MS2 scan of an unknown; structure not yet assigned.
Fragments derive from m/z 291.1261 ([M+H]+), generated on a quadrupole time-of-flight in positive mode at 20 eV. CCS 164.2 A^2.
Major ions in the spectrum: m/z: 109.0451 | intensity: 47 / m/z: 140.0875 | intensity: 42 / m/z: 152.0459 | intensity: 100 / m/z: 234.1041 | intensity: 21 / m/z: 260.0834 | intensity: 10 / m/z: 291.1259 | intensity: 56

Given [M+H]+, one obtains M = 291.1261 - 1.0073 = 290.1188 Da.
Candidates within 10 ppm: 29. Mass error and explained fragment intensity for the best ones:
C11H16F2N4O3 -0.8 ppm, 86%
C14H15FN4O2 +3.2 ppm, 100%
C9H16ClFN8 +6.1 ppm, 45%
C11H19FN4O2S -8.5 ppm, 86%
C9H18N6O3S +9.4 ppm, 55%
Assigned: C14H15FN4O2; ppm error +3.2; rings + double bonds 9.
Breaking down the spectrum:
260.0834 C13H11FN3O2+, loss of methylamine (CH5N)
152.0459 C6H6N3O2+, loss of C8H10FN
140.0875 C8H11FN+, loss of C6H5N3O2
109.0451 C7H6F+, loss of C7H10N4O2; fluorobenzyl
We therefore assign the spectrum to COc1cc(NC(=O)N(C)Cc2cccc(F)c2)ncn1, a compound of formula C14H15FN4O2.
